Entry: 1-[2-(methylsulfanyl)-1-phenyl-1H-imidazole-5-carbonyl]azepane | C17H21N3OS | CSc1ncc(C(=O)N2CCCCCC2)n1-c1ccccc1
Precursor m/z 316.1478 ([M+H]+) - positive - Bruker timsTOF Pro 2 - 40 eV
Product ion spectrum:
m/z 316.148(1000)|301.123(158)|300.117(243)|217.044(422)|203.028(176)|202.020(206)|191.064(102)|176.041(238)|175.033(203)|171.056(118)|150.093(234)|150.039(184)|140.029(176)|126.092(165)|98.097(397)|83.086(123)
